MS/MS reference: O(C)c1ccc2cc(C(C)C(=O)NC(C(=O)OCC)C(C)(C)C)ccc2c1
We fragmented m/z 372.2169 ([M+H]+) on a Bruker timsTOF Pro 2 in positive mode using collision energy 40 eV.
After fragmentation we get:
large (over 30%): 185.097 [C13H13O+]
medium (5 to 30%): 86.098 [C5H12N+],170.073 [C12H10O+]
small (up to 5%): 153.071 [C12H9+],154.078 [C12H10+],155.086 [C12H11+]
CCS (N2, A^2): 193.1
